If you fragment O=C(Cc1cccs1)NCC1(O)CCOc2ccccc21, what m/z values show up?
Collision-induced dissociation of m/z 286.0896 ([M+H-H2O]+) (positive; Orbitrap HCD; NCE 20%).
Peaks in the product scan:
high, 30-100%: [145.0647 [C10H9O+]	162.0913 [C10H12NO+]	286.0898 [C16H16NO2S+]]
mid, 5-30%: [97.0106 [C5H5S+]	142.0321 [C6H8NOS+]]
low, 0-5%: [133.0647 [C9H9O+]]
